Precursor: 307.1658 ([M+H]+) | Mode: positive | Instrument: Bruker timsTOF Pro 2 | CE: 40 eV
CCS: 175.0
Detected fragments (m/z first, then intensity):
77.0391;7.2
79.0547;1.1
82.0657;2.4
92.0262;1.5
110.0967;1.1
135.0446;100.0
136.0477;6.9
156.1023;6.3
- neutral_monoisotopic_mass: 306.1580
- Which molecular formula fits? C16H22N2O4
- Can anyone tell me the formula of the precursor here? C16H23N2O4+
- Best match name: 2-{ethyl[3-(2-methoxybenzamido)cyclobutyl]amino}acetic acid
- What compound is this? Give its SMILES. CCN(CC(=O)O)C1CC(NC(=O)c2ccccc2OC)C1
